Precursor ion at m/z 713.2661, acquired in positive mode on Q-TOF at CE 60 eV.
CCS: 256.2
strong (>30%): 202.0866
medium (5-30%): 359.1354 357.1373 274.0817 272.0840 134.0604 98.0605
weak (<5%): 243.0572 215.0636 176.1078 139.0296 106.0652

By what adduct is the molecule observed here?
[2M+H]+
What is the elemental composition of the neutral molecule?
C20H21ClN2O2
Give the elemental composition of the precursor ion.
C40H43Cl2N4O4+
Equivalents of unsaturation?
11
Inferred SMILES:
O=C(NCCc1cccc(Cl)c1)c1ccc(CN2CCCC2=O)cc1
